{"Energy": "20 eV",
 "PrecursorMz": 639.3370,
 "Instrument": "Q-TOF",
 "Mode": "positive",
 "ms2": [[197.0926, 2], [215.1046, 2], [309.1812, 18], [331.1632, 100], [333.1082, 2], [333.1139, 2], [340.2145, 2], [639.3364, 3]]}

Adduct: [2M+Na]+
Formula: C16H24N2O4
Groups: amide, imide, morpholine
Smiles: O=C1CCC(=O)N1CCC(=O)N1CCOCC12CCCCC2
